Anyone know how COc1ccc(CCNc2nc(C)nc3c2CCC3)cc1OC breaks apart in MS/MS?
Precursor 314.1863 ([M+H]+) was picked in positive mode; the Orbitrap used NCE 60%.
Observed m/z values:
strong	150.0677 [C9H10O2+],150.1025 [C8H12N3+],162.1027 [C9H12N3+],163.1105 [C9H13N3+],165.0912 [C10H13O2+],298.1555 [C17H20N3O2+]
medium	105.0699 [C8H9+],133.0649 [C9H9O+]
